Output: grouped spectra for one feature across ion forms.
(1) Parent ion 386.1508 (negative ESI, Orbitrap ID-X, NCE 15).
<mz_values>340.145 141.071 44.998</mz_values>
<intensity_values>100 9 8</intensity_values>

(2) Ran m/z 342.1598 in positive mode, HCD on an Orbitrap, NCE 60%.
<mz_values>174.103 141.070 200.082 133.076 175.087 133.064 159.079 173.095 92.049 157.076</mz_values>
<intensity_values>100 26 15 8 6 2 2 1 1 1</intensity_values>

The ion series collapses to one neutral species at 341.1526 from 386.1508 as [M+HCOO]-; 341.1525 from 342.1598 as [M+H]+.
Top-ranked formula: C22H19N3O. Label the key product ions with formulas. from the [M+H]+ precursor, 200.082 C11H10N3O+, 174.103 C10H12N3+, 141.070 C11H9+. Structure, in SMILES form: c1cc(NC(=O)Cc2cccc3ccccc23)cc2nc(C)c(C)nc12. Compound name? N-(2,3-dimethyl-6-quinoxalinyl)-2-(1-naphthyl)acetamide.
